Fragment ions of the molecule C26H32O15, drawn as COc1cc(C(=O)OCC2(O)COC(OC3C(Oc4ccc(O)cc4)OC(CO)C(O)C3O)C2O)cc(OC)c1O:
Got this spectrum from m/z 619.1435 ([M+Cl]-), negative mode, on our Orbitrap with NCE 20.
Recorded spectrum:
197.045 | 999 / 583.168 | 59
